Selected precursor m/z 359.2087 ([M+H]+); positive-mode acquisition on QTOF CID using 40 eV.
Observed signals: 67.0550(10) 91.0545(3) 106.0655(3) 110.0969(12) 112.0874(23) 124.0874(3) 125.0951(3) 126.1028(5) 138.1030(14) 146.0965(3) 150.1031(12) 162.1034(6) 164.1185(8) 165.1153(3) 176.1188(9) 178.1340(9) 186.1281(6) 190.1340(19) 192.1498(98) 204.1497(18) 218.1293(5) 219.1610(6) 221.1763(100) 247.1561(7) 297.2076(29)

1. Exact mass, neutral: 358.2005
2. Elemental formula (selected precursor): C19H27N4O3+
3. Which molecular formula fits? C19H26N4O3
4. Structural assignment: C1(C2CC2)CN(C(=O)C2(C(=O)O)CC=CC2)CC1c1nc(C(C)C)n[nH]1
